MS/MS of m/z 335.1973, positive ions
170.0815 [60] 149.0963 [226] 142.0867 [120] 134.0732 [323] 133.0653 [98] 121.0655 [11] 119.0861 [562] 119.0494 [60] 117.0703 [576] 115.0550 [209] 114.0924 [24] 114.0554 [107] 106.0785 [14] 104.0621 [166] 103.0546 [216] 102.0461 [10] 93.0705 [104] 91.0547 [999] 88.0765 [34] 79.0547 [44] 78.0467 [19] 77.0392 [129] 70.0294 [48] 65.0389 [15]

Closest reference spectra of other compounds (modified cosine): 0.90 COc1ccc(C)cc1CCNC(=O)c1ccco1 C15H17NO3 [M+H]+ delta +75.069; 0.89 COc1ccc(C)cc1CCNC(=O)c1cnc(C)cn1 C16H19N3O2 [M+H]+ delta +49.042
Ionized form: [M+H]+
What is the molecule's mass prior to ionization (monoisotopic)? 334.1893
Formula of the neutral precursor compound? C18H26N2O4
Give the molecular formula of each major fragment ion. 149.0963 C10H13O+, 134.0732 C9H10O+, 119.0861 C9H11+, 117.0703 C9H9+, 91.0547 C7H7+
Diagnostic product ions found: 91.0547 = benzyl/tropylium; 77.0392 = phenyl
Putative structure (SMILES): O(C)c1ccc(C)cc1C(C)NC(=O)CCC(=O)N1CCOCC1
Instrument: Bruker timsTOF Pro 2
Energy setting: 60 eV
CCS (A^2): 189.7
